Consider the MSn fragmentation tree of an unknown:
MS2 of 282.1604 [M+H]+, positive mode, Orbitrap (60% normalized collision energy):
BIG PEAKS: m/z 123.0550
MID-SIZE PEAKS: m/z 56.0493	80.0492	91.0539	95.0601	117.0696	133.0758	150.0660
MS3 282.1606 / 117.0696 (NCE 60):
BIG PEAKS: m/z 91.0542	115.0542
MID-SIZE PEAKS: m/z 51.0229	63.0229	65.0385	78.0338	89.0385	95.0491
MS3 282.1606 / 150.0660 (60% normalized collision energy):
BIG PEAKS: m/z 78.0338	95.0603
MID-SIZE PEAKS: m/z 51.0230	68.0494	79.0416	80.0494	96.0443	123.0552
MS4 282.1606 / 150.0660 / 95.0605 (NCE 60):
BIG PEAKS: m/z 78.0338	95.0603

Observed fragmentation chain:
C17H20N3O+, minus C8H11N3O gives C9H9+
C17H20N3O+, minus C10H12 gives C7H8N3O+, minus C2HNO gives C5H7N2+
Formula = C17H19N3O
Smiles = NC(=O)c1cnccc1N1CCC(c2ccccc2)CC1
